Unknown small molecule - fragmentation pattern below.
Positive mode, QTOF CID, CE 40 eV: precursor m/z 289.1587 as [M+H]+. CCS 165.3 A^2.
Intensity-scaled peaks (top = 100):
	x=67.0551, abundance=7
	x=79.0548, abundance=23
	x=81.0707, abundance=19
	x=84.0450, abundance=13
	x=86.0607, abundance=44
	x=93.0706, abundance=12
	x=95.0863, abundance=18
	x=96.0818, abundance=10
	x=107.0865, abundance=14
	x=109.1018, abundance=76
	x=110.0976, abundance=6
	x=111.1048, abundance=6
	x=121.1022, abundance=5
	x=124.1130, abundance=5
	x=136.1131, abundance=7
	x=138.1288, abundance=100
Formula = C13H24N2O3S
Groups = sulfonamide, morpholine, pyrrolidine
Smiles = O=S(=O)(N1CCOCC1)N1CCC2(CCCCC2)C1
